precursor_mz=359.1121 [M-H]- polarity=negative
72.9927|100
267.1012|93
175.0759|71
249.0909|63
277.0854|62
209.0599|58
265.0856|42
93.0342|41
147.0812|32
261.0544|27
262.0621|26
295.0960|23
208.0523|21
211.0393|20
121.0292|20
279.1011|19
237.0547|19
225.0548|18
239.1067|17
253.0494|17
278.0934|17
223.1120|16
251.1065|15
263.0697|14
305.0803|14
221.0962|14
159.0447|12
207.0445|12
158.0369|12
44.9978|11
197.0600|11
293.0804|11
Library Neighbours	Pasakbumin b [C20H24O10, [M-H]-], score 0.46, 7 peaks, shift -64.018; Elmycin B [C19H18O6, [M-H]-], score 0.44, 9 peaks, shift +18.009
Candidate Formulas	C17H26Cl2N2S (0.0 ppm), C11H12F4N10 (+3.1 ppm), C15H16N6O5 (+3.2 ppm), C13H18F2N6O2S (+3.8 ppm), C19H20O7 (-4.2 ppm); 48 CHNOPSFCl formulas within 5 ppm
Formula	C19H20O7
Fragments	277.0854 C18H13O3-, 267.1012 C17H15O3-, 175.0759 C11H11O2-
Groups	ketone; phenol; alcohol; benzene ring; epoxide
Smiles	CC1CC(=O)C2C(O)(C1)CC(O)C13OC21C(=O)c1cccc(O)c1C3O
Instrument	Orbitrap ID-X
Collision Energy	NCE 60
